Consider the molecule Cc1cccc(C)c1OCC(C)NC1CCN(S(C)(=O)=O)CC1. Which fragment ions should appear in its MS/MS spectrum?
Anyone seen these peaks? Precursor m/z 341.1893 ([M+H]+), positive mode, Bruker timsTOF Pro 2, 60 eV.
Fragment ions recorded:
strong (>30%): 84.0810
medium (5-30%): 77.0388 79.0545 82.0652 83.0732 91.0547 103.0552 105.0703 108.0124 121.0656
weak (<5%): 68.0499 78.9848 93.0698 162.0585
